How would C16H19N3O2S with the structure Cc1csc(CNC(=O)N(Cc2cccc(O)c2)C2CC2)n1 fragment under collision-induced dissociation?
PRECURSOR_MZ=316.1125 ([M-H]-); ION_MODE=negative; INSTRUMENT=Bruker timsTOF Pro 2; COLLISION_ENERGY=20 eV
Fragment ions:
Big peaks, over 30%: 153.013 [C6H5N2OS-] 162.092 [C10H12NO-] 316.112 [C16H18N3O2S-]. Mid-size peaks, 5 to 30%: 98.007 [C4H4NS-] 106.044 134.061 [C8H8NO-].
